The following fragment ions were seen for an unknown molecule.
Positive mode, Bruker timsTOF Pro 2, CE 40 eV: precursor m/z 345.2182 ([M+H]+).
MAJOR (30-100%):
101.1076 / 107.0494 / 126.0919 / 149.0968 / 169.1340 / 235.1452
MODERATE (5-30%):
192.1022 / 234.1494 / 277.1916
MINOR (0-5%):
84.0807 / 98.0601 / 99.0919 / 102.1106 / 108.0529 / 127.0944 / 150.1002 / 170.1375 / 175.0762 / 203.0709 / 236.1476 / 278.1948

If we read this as [M+H]+, the neutral should be 345.2182 - 1.0073 = 344.2109 Da.
We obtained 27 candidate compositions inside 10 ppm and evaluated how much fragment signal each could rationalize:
C20H28N2O3 +2.7 ppm, 96%
C15H29ClN6O +5.2 ppm, 90%
C14H29N6O2P +5.7 ppm, 93%
C13H25FN8O2 +7.2 ppm, 92%
We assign C20H28N2O3, which fits the MS/MS peaks best (+2.7 ppm; RDBE = 8).
The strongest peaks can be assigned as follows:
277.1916 C16H25N2O2+, loss of C4H4O
235.1452 C13H19N2O2+, loss of C7H10O
234.1494 C14H20NO2+, loss of C6H9NO
192.1022 C11H14NO2+, loss of C9H15NO
169.1340 C9H17N2O+, loss of C11H12O2
149.0968 C10H13O+, loss of C10H16N2O2
126.0919 C7H12NO+, loss of C13H17NO2
107.0494 C7H7O+, loss of C13H22N2O2
101.1076 C5H13N2+, loss of C15H16O3
Substructure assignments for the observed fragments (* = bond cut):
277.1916 *N1CCCN(C(=O)Cc2cccc(OC(C)C)c2)CC1
235.1452 *Oc1cccc(CC(=O)N2CCCN(*)CC2)c1
192.1022 *N(*)C(=O)Cc1cccc(OC(C)C)c1
169.1340 *N1CCCN(C(=O)C2CC2)CC1
The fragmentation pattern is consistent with CC(C)Oc1cccc(CC(=O)N2CCCN(C(=O)C3CC3)CC2)c1, formula C20H28N2O3.
